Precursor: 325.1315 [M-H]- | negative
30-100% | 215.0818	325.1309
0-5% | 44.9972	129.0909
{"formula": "C17H18N4O3", "smiles": "CCOc1ccc2cc(C(=O)NCc3nc(C4CC4)no3)[nH]c2c1", "instrument": "Bruker timsTOF Pro 2", "collision_energy": "20 eV", "ccs": "198.3"}
